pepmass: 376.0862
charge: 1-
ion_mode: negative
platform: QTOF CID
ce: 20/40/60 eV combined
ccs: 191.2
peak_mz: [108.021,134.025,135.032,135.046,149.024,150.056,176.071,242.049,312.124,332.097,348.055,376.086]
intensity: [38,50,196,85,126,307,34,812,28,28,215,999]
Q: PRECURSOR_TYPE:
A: [M-H]-
Q: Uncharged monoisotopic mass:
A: 377.0933
Q: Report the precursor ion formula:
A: C18H18NO6S-
Q: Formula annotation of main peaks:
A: 348.055 C16H14NO6S-, 242.049 C10H12NO4S-, 176.071 C10H10NO2-, 150.056 C8H8NO2-, 135.046 C8H7O2-, 108.021 C6H4O2-
Q: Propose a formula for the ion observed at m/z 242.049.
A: C10H12NO4S-
Q: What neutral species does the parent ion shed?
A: C2H4 (ethylene) to 348.055
Q: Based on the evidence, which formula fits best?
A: C18H19NO6S
Q: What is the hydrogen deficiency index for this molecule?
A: 10
Q: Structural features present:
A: carboxylic acid, methoxy, sulfonamide, benzene ring
Q: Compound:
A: 4-{[(8-methoxy-3,4-dihydro-2H-1-benzopyran-4-yl)sulfamoyl]methyl}benzoic acid
Q: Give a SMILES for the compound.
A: COc1cccc2c1OCCC2NS(=O)(=O)Cc1ccc(C(=O)O)cc1
